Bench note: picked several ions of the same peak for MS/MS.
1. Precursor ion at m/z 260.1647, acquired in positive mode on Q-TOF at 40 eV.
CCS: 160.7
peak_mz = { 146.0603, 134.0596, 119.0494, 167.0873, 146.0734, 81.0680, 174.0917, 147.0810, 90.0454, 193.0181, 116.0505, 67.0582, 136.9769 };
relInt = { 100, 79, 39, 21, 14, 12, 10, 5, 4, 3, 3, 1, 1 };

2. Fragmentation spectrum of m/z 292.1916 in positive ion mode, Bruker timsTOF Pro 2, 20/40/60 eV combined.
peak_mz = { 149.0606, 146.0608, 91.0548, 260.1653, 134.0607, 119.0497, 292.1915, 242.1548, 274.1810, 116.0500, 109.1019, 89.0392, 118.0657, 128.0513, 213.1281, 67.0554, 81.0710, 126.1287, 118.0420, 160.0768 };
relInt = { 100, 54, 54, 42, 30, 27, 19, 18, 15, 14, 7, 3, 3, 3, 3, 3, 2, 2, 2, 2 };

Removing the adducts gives 291.1836 from 260.1647 as [M+H-CH3OH]+, 291.1843 from 292.1916 as [M+H]+.
Question: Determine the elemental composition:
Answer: C17H25NO3
Question: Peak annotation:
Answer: from the [M+H]+ precursor, 260.1653 C16H22NO2+; 149.0606 C9H9O2+; 146.0608 C9H8NO+; 134.0607 C8H8NO+; 91.0548 C7H7+
Question: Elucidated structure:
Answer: COCc1ccccc1C(=O)NCC1(C)CCCCC1O
Question: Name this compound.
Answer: N-[(2-hydroxy-1-methylcyclohexyl)methyl]-2-(methoxymethyl)benzamide
